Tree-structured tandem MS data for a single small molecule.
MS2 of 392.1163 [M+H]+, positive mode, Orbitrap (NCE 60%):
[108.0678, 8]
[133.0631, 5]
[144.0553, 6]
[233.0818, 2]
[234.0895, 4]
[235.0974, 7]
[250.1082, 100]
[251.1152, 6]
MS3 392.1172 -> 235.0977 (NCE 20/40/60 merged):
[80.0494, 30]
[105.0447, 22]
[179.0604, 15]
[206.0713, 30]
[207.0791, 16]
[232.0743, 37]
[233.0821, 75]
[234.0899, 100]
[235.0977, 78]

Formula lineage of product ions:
C20H18N5O2S+ -(C6H7NO2S)-> C14H11N4+
- Empirical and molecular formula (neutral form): C20H17N5O2S
- What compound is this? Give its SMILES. Nc1ccc(Nc2nc3ccccc3nc2NS(=O)(=O)c2ccccc2)cc1
